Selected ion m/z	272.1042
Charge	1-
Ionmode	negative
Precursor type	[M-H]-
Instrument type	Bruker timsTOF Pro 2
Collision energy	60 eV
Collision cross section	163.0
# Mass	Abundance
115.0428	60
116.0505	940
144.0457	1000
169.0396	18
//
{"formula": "C14H15N3O3", "smiles": "NC(=O)CCCNC(=O)c1cc2ccccc2[nH]c1=O", "name": "4-[(2-oxo-1,2-dihydroquinolin-3-yl)formamido]butanamide"}
